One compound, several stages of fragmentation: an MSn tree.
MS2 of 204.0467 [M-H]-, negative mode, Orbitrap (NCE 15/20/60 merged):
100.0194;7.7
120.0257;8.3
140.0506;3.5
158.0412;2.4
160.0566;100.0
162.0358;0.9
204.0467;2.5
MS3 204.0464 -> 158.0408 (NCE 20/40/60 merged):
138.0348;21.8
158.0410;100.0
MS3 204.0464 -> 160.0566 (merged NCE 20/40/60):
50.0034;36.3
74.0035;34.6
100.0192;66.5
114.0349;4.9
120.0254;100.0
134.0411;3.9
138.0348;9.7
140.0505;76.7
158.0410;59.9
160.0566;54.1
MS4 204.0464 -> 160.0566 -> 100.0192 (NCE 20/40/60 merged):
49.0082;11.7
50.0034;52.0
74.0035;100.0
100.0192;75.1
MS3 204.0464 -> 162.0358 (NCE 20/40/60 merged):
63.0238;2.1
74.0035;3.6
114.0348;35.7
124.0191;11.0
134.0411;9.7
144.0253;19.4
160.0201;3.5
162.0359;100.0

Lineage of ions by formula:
C11H7FNO2- -(CH2O2)-> C10H5FN-
C11H7FNO2- -(CO2)-> C10H7FN- -(C3H5F)-> C7H2N-
C11H7FNO2- -(C2H2O)-> C9H5FNO-
Predicted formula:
C11H8FNO2
Which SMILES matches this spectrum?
N#Cc1cc(F)cc(C2(C(=O)O)CC2)c1
